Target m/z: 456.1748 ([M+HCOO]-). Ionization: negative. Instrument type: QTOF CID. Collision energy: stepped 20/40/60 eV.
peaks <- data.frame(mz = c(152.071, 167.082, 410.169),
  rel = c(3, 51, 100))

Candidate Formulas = C20H24F3N3O3 (-0.9 ppm), C17H25F4N3O4 (-3.7 ppm), C14H26F5N3O5 (-6.5 ppm), C11H29F3N7O2PS (-6.6 ppm); 114 CHNOPSFCl formulas within 10 ppm
Formula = C20H24F3N3O3
Groups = urea; benzene ring; trifluoromethyl
Smiles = CC(C)(CNC(=O)Nc1cc(C2CCOCC2)on1)c1ccc(C(F)(F)F)cc1
